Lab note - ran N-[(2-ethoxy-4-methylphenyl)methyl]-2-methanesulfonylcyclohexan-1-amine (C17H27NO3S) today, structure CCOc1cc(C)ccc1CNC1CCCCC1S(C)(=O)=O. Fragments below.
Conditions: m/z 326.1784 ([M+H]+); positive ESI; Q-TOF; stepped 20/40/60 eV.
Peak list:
77.039(15%) C6H5+; 79.055(11%) C6H7+; 91.055(5%) C7H7+; 93.071(3%) C7H9+; 103.055(8%) C8H7+; 105.071(53%) C8H9+; 121.066(14%) C8H9O+; 121.102(9%) C9H13+; 149.097(100%) C10H13O+; 326.178(3%) C17H28NO3S+
Ion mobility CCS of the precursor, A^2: 175.5
